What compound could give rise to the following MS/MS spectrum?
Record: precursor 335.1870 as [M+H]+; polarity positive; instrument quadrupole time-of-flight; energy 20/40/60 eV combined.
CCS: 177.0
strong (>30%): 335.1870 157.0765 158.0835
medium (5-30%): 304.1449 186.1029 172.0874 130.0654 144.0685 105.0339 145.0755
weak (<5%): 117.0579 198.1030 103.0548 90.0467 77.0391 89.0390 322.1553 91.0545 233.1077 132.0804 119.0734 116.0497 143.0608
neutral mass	334.1794
precursor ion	C20H23N4O+
fragments	304.1449 C19H18N3O+; 158.0835 C10H10N2+; 157.0765 C10H9N2+
neutral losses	CH5N (methylamine) to 304.1449
diagnostic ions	105.0339 = benzoyl
formula	C20H22N4O
rdbe	12
groups	amide, tertiary amine, benzene ring, imidazole
name	4-[({[4-(1H-imidazol-1-yl)phenyl]methyl}(methyl)amino)methyl]-N-methylbenzamide
smiles	CNC(=O)c1ccc(CN(C)Cc2ccc(-n3ccnc3)cc2)cc1
